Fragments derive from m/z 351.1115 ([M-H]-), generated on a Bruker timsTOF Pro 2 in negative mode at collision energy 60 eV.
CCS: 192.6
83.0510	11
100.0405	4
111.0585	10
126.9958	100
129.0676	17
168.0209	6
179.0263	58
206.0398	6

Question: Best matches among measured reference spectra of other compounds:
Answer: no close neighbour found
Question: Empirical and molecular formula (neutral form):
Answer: C17H21ClN2O4
Question: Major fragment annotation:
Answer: 179.0263 C10H8ClO-, 129.0676 C5H9N2O2-, 126.9958 C6H4ClO-, 111.0585 C5H7N2O-, 83.0510 C5H7O-
Question: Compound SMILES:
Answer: c12c(Cl)cccc1C(NC(=O)C1CC(O)CN1C(C)=O)CCCO2
